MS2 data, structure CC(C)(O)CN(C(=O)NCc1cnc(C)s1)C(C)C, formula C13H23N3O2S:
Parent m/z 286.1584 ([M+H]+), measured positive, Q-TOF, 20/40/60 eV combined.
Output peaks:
72.081 15 C4H10N+
98.061 9 C5H8NO+
100.022 15 C4H6NS+
112.022 23 C5H6NS+
113.030 38 C5H7NS+
114.129 59 C7H16N+
132.139 22 C7H18NO+
140.108 10 C8H14NO+
155.028 100 C6H7N2OS+
157.134 7 C8H17N2O+
169.135 10 C9H17N2O+
268.148 39 C13H22N3OS+
Ion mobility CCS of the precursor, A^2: 171.4
